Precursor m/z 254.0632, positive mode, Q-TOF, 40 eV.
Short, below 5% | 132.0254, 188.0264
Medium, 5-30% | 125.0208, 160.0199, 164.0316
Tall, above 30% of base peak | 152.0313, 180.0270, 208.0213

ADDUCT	[M+H]+
FORMULA	C12H9F2NO3
SMILES	c12ncc(C(=O)OCC)c(O)c1cc(F)cc2F
NAME	ethyl 6,8-difluoro-4-hydroxyquinoline-3-carboxylate
